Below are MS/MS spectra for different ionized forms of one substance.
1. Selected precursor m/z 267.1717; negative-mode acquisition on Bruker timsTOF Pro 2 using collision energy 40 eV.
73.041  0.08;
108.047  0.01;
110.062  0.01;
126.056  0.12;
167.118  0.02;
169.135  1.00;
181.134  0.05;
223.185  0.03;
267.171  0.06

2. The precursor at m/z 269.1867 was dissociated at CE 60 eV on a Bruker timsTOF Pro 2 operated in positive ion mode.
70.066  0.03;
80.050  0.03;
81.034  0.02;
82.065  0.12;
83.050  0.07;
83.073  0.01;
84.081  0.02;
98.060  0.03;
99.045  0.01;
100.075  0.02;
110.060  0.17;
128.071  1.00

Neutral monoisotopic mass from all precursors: 268.1790 from 267.1717 as [M-H]-; 268.1794 from 269.1867 as [M+H]+.
- Elemental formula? C14H24N2O3
- Write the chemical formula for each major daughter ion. from the [M-H]- precursor, 181.134 C10H17N2O-, 169.135 C9H17N2O-, 126.056 C6H8NO2-, 73.041 C2H5N2O-
- Resolved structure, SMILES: O=C(CN1CCC(C(=O)O)C1)NC1CCCCCC1
